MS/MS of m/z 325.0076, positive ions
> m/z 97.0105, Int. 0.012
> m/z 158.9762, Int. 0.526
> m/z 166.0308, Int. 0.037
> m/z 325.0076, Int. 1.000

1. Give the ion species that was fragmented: [M+H]+
2. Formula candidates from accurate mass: C13H10Cl2N4S (0.0 ppm), C16H5FN2O3S (-0.5 ppm), C12H4N8S2 (+0.9 ppm), C10H10ClF5O2S (-2.1 ppm); 54 CHNOPSFCl formulas within 5 ppm
3. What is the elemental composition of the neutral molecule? C13H10Cl2N4S
4. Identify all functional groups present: thioether, benzene ring, pyrimidine, aryl chloride
5. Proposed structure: Cc1cc(SCc2ccc(Cl)cc2Cl)n2ncnc2n1
6. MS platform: Orbitrap ID-X
7. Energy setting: NCE 20%
